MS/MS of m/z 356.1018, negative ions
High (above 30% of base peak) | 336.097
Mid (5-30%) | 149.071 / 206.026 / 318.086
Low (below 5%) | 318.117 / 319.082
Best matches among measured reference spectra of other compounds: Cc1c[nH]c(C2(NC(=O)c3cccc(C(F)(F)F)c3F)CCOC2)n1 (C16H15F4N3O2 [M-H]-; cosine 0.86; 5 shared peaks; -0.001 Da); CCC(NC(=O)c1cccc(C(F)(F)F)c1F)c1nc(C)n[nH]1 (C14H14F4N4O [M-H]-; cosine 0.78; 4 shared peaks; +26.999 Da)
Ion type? [M-H]-
Formula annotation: C16H15F4N3O2
Formula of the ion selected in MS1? C16H14F4N3O2-
Moieties: amide, benzene ring, imidazole, trifluoromethyl, aryl fluoride
Name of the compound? 2-fluoro-N-[3-(4-methyl-1H-imidazol-2-yl)oxolan-3-yl]-5-(trifluoromethyl)benzamide
Tentative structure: c1(C2(NC(=O)c3cc(C(F)(F)F)ccc3F)CCOC2)nc(C)c[nH]1
MS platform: Bruker timsTOF Pro 2
Energy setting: 20 eV
CCS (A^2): 183.5
